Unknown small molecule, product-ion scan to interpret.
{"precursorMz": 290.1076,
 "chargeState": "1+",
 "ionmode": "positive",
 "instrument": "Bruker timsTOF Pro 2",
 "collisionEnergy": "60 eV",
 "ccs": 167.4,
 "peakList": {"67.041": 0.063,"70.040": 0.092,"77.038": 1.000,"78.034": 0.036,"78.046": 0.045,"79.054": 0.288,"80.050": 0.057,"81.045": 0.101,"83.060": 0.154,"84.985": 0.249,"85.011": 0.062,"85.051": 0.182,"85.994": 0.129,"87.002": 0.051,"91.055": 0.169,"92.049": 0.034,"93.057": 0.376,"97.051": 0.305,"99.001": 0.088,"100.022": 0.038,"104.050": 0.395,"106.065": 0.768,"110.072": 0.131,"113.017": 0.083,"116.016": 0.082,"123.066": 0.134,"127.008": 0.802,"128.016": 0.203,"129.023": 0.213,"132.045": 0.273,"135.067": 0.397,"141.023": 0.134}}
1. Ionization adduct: [M+H]+
2. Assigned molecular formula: C13H15N5OS
3. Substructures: amide, aniline nitrogen, thioether, benzene ring
4. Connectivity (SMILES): C(=O)(CSc1nnc(N)n1CC=C)Nc1ccccc1
5. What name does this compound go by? 2-{[5-amino-4-(prop-2-en-1-yl)-4H-1,2,4-triazol-3-yl]sulfanyl}-N-phenylacetamide
